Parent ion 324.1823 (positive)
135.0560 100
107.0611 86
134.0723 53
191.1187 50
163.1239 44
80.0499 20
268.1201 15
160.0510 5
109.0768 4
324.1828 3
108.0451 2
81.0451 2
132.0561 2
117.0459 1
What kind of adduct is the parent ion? [M+H]+. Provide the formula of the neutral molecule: C18H21N5O. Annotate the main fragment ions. 268.1201 C14H14N5O+; 191.1187 C11H15N2O+; 163.1239 C10H15N2+; 160.0510 C8H6N3O+; 135.0560 C7H7N2O+; 134.0723 C7H8N3+; 109.0768 C6H9N2+; 107.0611 C6H7N2+. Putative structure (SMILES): CC(C)Cn1ncc(C(=O)Nc2cccc3cn[nH]c23)c1C1CC1. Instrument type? Bruker timsTOF Pro 2. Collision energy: 40 eV. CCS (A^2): 191.3.
